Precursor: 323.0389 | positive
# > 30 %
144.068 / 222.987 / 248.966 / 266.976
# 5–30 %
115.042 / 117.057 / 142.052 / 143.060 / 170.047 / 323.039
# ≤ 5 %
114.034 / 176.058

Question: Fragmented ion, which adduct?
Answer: [M+H]+
Question: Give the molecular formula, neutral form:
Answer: C14H15BrN2O2
Question: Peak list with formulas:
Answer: 266.976 C10H8BrN2O2+; 222.987 C9H8BrN2+; 144.068 C9H8N2+
Question: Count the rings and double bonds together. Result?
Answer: 8
Question: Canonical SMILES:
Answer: CC(C)(C)OC(=O)Nc1cnc2ccc(Br)cc2c1
Question: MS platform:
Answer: Orbitrap ID-X, MSn scans merged into one pseudo-MS2
Question: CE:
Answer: stepped or merged NCE 15/20/40/60
